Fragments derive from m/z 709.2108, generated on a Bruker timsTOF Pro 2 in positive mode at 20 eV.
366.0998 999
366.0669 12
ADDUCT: [2M+Na]+
FORMULA: C16H17N5O2S
FRAGMENTS: 366.0998 C16H17N5NaO2S+
